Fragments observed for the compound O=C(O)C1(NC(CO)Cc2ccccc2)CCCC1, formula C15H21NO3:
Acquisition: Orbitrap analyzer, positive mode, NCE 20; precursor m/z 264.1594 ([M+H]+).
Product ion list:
84.0806 , 206 "C5H10N+" | 91.0541 , 181 "C7H7+" | 117.0698 , 336 "C9H9+" | 130.0862 , 162 "C6H12NO2+" | 200.1434 , 31 "C14H18N+" | 218.1540 , 1000 "C14H20NO+" | 246.1491 , 47 "C15H20NO2+" | 264.1594 , 958 "C15H22NO3+"
